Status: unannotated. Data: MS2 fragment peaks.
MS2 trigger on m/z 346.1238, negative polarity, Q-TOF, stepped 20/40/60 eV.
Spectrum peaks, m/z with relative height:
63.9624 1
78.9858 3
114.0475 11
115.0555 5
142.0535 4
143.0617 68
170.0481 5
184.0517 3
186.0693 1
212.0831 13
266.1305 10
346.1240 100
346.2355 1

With [M-H]- as the ion type, we get M = 346.1238 + 1.0073 = 347.1311.
Within 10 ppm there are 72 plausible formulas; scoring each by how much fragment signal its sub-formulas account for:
C15H15F2N7O +1.3 ppm, 96%
C17H21N3O3S +2.1 ppm, 100%
C15H18FN7S -5.1 ppm, 96%
C17H21N3O3S accounts for m/z 78.9858 as CH3O2S-, something the runner-up C15H15F2N7O cannot do.
C17H21N3O3S was retained as the molecular formula: +2.1 ppm, RDBE 9, best fragment agreement.
Assigned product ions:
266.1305 C16H16N3O-, loss of CH4O2S
212.0831 C12H10N3O-, loss of C5H10O2S
170.0481 C10H6N2O-, loss of C7H14NO2S
143.0617 C9H7N2-, loss of C8H13NO3S
78.9858 CH3O2S-, loss of C16H17N3O
Correct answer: CS(=O)(=O)C1CCCC(NC(=O)c2c[nH]nc2-c2ccccc2)C1 with formula C17H21N3O3S
Mirror-image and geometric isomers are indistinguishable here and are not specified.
